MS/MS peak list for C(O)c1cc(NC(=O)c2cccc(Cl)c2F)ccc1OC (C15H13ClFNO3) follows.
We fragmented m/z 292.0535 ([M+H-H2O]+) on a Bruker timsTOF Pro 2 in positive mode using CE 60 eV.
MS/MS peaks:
74.015 7 C6H2+
77.038 18 C6H5+
93.014 6 C6H2F+
94.021 3 C6H3F+
108.984 31 C6H2Cl+
128.991 100 C6H3ClF+
156.986 36 C7H3ClFO+
184.056 4
198.072 6 C13H9FN+
